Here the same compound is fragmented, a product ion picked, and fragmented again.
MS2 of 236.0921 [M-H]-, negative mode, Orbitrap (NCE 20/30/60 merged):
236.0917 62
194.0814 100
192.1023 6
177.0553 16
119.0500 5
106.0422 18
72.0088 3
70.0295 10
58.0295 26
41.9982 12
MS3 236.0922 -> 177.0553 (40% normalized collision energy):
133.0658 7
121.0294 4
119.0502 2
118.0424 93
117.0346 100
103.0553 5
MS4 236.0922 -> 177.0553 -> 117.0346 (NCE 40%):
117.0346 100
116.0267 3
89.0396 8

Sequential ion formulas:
C12H14NO4- -(C2H5NO)-> C10H9O3- -(C2H4O2)-> C8H5O-
formula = C12H15NO4
class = Organic acids and derivatives > Carboxylic acids and derivatives > Amino acids, peptides, and analogues
smiles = COc1ccc(CC(NC(C)=O)C(=O)O)cc1
name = 2-acetamido-3-(4-methoxyphenyl)propanoic Acid
